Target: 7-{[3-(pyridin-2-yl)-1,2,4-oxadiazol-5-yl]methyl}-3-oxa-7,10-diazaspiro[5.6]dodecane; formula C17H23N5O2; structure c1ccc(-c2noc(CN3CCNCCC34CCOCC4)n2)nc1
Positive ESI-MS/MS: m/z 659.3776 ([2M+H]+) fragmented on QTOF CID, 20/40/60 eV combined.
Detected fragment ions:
85.0766,0.06
148.0508,0.03
183.1499,0.37
232.1196,0.08
330.1933,1.00
